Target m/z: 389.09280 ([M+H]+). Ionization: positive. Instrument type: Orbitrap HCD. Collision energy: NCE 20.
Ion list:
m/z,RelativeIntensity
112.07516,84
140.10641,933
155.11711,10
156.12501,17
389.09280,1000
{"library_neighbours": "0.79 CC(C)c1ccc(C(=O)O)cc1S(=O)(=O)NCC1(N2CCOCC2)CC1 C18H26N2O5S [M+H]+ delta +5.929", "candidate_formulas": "C16H21ClN2O5S (-1.2 ppm), C15H27ClFO2PS2 (-1.9 ppm), C11H15F3N4O8 (+3.4 ppm), C16H19Cl2FN4O2 (-3.6 ppm), C8H18F5N6O2PS (-3.7 ppm); 91 CHNOPSFCl formulas within 5 ppm", "formula": "C16H21ClN2O5S", "fragments": "140.10641 C8H14NO+; 112.07516 C6H10NO+", "groups": "carboxylic acid; tertiary amine; sulfonamide; benzene ring; morpholine; aryl chloride", "smiles": "Cc1c(Cl)cc(C(=O)O)cc1S(=O)(=O)NCC1(N2CCOCC2)CC1", "name": "3-chloro-4-methyl-5-({[1-(morpholin-4-yl)cyclopropyl]methyl}sulfamoyl)benzoic acid"}
